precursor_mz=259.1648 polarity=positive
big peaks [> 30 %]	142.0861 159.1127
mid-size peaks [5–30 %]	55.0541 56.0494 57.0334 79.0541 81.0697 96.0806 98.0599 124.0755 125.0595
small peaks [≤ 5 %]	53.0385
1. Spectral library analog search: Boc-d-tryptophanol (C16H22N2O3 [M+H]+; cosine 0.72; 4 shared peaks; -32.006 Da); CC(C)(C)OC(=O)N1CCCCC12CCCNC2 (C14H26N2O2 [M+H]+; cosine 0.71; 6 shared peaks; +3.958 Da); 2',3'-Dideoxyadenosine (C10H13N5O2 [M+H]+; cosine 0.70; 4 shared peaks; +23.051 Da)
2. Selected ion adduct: [M+H]+
3. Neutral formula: C12H22N2O4
4. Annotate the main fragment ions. 159.1127 C7H15N2O2+; 142.0861 C7H12NO2+; 124.0755 C7H10NO+; 81.0697 C6H9+; 55.0541 C4H7+
5. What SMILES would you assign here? CC(C)(C)OC(=O)NC(CO)CC1CCNC1=O
6. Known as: tert-butyl ((2S)-1-hydroxy-3-(2-oxopyrrolidin-3-yl)propan-2-yl)carbamate
7. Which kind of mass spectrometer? Orbitrap ID-X, MSn scans merged into one pseudo-MS2
8. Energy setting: stepped or merged NCE 15/20/40/60
